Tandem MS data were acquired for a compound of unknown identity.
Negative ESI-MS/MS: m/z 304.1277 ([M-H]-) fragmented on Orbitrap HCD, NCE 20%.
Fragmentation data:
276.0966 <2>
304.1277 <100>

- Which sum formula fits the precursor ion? C13H17F3N3O2-
- Composition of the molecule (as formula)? C13H18F3N3O2
- What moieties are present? amide, methoxy, pyrazole, trifluoromethyl
- Tentative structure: COCC1(C(=O)Nc2c(C)c(C(F)(F)F)nn2C)CCC1
